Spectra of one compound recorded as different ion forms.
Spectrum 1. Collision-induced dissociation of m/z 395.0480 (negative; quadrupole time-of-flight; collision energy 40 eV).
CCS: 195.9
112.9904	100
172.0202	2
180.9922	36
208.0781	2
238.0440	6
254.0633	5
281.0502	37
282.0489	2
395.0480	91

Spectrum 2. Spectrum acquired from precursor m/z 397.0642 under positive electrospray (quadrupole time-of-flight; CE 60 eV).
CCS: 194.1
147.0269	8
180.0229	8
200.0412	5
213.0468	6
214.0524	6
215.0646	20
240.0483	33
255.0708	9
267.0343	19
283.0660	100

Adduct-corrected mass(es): 396.0553 from 395.0480 as [M-H]-; 396.0569 from 397.0642 as [M+H]+.
{"formula": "C18H13ClN6OS", "fragments": "from the [M+H]+ precursor, 283.0660 C14H11N4OS+, 267.0343 C13H7N4OS+, 255.0708 C13H11N4S+", "name": "5-chloro-N-[5-(1-methyl-1H-imidazol-2-yl)-4-phenyl-1,3-thiazol-2-yl]pyrimidine-4-carboxamide", "smiles": "Cn1ccnc1-c1sc(NC(=O)c2ncncc2Cl)nc1-c1ccccc1"}
